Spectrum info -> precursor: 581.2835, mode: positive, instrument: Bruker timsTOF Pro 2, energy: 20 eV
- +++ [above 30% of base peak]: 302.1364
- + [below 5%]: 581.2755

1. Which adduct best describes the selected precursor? [2M+Na]+
2. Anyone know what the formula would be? C15H21NO4
3. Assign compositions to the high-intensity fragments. 302.1364 C15H21NNaO4+
